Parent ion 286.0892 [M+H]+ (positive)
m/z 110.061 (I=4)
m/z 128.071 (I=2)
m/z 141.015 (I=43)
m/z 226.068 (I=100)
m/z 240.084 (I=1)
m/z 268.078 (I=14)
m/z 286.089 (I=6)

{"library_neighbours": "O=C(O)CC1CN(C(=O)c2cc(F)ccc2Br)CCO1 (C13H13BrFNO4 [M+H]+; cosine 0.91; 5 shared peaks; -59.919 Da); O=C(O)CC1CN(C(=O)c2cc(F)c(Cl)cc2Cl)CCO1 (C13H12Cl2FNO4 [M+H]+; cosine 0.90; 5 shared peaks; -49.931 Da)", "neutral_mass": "285.0813", "formula": "C13H13F2NO4", "fragments": "268.078 C13H12F2NO3+; 226.068 C11H10F2NO2+; 141.015 C7H3F2O+", "rdbe": "7", "smiles": "O=C(O)CC1CN(C(=O)c2cc(F)ccc2F)CCO1", "instrument": "Bruker timsTOF Pro 2", "collision_energy": "20 eV", "ccs": "156.6"}
